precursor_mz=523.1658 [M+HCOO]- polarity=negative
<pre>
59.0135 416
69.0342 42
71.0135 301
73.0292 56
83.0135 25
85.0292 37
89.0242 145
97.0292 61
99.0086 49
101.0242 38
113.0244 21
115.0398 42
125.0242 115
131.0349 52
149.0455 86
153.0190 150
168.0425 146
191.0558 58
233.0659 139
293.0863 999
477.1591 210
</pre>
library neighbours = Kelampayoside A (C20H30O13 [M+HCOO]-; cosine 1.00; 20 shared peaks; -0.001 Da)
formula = C20H30O13
diagnostic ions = 59.0135 = acetate or sugar cross-ring ion
class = Organic oxygen compounds > Organooxygen compounds > Carbohydrates and carbohydrate conjugates
smiles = COc1cc(OC2OC(COC3OCC(O)C(O)C3O)C(O)C(O)C2O)cc(OC)c1OC
instrument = Orbitrap ID-X
collision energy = merged NCE 15/20/60
